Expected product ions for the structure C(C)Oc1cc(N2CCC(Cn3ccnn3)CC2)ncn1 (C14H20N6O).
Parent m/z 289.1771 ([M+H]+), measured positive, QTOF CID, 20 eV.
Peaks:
289.1781 100 [C14H21N6O+]
192.1137 74 [C10H14N3O+]
220.1451 71 [C12H18N3O+]
166.0982 7 [C8H12N3O+]
152.0824 6 [C7H10N3O+]
124.0514 4 [C5H6N3O+]
138.0667 3 [C6H8N3O+]
CCS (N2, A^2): 165.4
